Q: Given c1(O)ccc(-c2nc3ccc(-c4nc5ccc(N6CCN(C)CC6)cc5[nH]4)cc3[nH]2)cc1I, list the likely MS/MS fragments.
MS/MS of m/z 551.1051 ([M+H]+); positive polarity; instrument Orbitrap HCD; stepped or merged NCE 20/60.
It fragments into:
# m/z | abundance
58.0650 | 440
70.0649 | 483
72.0806 | 310
98.0962 | 591
337.1332 | 360
339.1491 | 701
396.2074 | 731
551.1055 | 999
